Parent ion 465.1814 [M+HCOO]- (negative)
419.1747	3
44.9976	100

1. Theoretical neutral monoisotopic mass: 420.1831
2. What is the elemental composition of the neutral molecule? C20H28N4O4S
3. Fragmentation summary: 419.1747 C20H27N4O4S-
4. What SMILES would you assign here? C(=O)(NCc1ccc(OCC)cc1)C1CCN(S(=O)(=O)c2cn(CC)cn2)CC1
5. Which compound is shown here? N-[(4-ETHOXYPHENYL)METHYL]-1-[(1-ETHYL-1H-IMIDAZOL-4-YL)SULFONYL]PIPERIDINE-4-CARBOXAMIDE
6. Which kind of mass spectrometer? Orbitrap ID-X
7. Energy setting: 20% (normalized)
